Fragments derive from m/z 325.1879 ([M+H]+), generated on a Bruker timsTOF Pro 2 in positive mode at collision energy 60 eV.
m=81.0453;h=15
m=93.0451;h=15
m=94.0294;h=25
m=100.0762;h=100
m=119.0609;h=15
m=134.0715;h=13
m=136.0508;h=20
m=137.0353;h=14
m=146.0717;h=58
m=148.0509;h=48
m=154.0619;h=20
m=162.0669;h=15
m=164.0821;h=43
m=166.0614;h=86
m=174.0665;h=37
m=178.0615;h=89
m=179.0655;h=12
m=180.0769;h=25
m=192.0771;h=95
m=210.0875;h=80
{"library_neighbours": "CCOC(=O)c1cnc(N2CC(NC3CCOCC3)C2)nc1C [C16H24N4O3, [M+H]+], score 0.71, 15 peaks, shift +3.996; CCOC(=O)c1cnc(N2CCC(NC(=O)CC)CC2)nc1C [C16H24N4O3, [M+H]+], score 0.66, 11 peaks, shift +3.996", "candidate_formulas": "C12H25FN4O5 (-0.8 ppm), C15H30ClFN2S (+1.2 ppm), C15H24N4O4 (+2.7 ppm), C15H27ClF2N2O (+8.1 ppm), C14H27F2N2O2P (+8.6 ppm); 25 CHNOPSFCl formulas within 10 ppm", "formula": "C15H24N4O4", "smiles": "C(C)OC(=O)c1cnc(NC(CO)CN2CCOCC2)nc1C"}
